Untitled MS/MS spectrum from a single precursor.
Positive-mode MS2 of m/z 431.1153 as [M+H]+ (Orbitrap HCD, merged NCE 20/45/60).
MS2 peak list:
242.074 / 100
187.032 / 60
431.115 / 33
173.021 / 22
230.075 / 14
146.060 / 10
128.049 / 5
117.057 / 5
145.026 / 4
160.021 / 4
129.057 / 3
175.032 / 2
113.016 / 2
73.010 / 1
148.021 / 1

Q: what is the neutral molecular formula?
C21H17F3N4OS
Propose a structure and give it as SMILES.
CCc1nn2c(CNC(=O)c3ccc(C(F)(F)F)cc3)c(-c3ccccc3)nc2s1
Compound:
N-({2-ETHYL-6-PHENYLIMIDAZO[2,1-B][1,3,4]THIADIAZOL-5-YL}METHYL)-4-(TRIFLUOROMETHYL)BENZAMIDE
